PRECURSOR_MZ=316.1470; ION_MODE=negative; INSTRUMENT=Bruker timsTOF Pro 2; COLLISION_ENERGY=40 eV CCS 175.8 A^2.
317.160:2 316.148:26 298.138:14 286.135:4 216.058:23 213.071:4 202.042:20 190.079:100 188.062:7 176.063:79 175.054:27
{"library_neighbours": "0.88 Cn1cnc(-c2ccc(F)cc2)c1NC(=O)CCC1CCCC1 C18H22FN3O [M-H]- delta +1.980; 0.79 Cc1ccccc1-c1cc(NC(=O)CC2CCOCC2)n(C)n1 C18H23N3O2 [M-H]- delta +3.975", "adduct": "[M-H]-", "formula": "C17H20FN3O2", "fragments": "298.138 C17H17FN3O-, 286.135 C16H17FN3O-, 216.058 C11H7FN3O-, 190.079 C10H9FN3-, 176.063 C9H7FN3-", "smiles": "Cn1cnc(-c2ccc(F)cc2)c1NC(=O)CCC1CCCO1"}
